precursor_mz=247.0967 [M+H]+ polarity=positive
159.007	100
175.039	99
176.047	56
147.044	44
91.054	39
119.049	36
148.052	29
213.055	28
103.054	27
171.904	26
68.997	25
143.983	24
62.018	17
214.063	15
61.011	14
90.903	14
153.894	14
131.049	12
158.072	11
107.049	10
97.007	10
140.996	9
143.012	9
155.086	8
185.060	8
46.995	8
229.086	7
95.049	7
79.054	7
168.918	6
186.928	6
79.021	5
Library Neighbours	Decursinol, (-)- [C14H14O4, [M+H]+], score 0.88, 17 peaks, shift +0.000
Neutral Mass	246.0892
Formula	C14H14O4
Class	Phenylpropanoids and polyketides > Coumarins and derivatives > Furanocoumarins
Groups	alcohol, benzene ring
Smiles	CC(C)(O)C1Cc2cc3ccc(=O)oc3cc2O1
Name	Marmesin
Reported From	Angelica gigas, Angelica decursiva and 52 more
Instrument	Orbitrap ID-X
Collision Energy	NCE 60%
